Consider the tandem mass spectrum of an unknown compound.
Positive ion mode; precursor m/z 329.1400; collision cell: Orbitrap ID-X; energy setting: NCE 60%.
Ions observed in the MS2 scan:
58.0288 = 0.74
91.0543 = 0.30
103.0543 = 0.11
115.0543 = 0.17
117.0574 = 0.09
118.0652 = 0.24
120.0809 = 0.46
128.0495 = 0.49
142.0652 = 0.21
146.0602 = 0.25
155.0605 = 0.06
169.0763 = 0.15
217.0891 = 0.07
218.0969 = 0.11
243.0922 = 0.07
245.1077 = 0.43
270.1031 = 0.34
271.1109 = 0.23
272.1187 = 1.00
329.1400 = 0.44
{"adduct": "[M+H]+", "neutral_mass": "328.1324", "precursor_ion": "C20H17N4O+", "formula": "C20H16N4O", "rdbe": "15", "groups": "amide; benzene ring; imidazole", "smiles": "c1ccccc1-c1cn2c(-c3ccc(C(=O)NC)cc3)cnc2cn1", "name": "AZ32"}
